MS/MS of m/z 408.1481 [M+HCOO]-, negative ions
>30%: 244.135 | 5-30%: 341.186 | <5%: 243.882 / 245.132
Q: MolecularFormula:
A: C19H25NO4S
Q: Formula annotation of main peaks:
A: 244.135 C15H18NO2-
Q: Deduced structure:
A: CCCN(C(=O)Cc1coc2c(C)c(C)ccc12)C1CCS(=O)(=O)C1
Q: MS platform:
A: Bruker timsTOF Pro 2
Q: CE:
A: 20 eV
Q: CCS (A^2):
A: 196.5
